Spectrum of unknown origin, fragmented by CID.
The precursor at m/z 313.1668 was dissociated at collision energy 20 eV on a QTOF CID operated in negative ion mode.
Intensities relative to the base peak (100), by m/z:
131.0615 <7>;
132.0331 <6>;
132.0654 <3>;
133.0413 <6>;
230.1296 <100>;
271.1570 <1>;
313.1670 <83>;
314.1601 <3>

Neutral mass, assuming [M-H]-: 313.1668 + 1.0073 = 314.1741 Da.
For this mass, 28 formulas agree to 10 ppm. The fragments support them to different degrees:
C17H22N4O2 -0.6 ppm, 98%
C8H24FN8O2P -1.0 ppm, 88%
C10H19FN10O +4.3 ppm, 96%
C10H27N4O5P +6.9 ppm, 87%
Fragment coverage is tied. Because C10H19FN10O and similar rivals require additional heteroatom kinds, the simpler C17H22N4O2 is chosen (-0.6 ppm; RDBE 9).
Interpretation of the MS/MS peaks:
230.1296 C13H16N3O-, loss of C4H5NO
133.0413 C7H5N2O-, loss of C10H16N2O
132.0331 C7H4N2O-, loss of C10H17N2O
131.0615 C8H7N2-, loss of C9H14N2O2
Assigned: 3-methyl-N-{2-[(1-methylpiperidin-4-yl)amino]phenyl}-1,2-oxazole-5-carboxamide / C17H22N4O2 / Cc1cc(C(=O)Nc2ccccc2NC2CCN(C)CC2)on1
Caveat: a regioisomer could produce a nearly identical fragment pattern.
